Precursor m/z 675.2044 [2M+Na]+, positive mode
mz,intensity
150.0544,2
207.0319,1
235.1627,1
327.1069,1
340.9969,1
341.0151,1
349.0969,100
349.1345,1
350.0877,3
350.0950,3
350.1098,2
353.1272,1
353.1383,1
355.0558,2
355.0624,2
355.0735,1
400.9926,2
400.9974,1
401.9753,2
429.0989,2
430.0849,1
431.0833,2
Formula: C15H16F2N2O4
Fragments: 349.0969 C15H16F2N2NaO4+
Groups: methoxy; benzene ring; aryl fluoride
Smiles: CCOC1(c2nnc(-c3c(F)ccc(OC)c3F)o2)CCOC1
Name: 2-(2,6-difluoro-3-methoxyphenyl)-5-(3-ethoxyoxolan-3-yl)-1,3,4-oxadiazole
Instrument: Bruker timsTOF Pro 2
Collision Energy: 20/40/60 eV combined
Ccs: 238.2
